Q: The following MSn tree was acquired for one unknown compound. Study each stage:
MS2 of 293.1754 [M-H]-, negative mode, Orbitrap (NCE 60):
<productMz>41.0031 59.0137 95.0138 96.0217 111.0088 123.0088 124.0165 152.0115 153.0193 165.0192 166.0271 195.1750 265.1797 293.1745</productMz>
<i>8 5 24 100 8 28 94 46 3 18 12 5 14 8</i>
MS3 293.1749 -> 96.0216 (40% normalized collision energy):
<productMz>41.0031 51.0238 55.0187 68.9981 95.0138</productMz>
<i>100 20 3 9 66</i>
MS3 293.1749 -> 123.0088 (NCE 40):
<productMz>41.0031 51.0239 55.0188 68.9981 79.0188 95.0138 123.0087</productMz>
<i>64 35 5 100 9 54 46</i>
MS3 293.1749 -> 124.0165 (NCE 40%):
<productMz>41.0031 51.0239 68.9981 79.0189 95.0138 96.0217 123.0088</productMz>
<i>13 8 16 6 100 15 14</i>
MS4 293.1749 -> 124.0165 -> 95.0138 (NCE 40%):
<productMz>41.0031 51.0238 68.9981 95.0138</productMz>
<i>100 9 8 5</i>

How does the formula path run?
C17H25O4- -(C12H21O2)-> C5H4O2-
C17H25O4- -(C11H22O)-> C6H3O3-
C17H25O4- -(C11H21O)-> C6H4O3- -(CHO)-> C5H3O2-
Q: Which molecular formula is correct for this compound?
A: C17H26O4
Q: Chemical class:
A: Organooxygen compounds / Carbonyl compounds
Q: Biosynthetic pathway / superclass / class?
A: Polyketides; Aromatic polyketides
Q: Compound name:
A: Embelin
Q: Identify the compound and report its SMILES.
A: CCCCCCCCCCCC1=C(O)C(=O)C=C(O)C1=O
Q: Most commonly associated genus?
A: Embelia
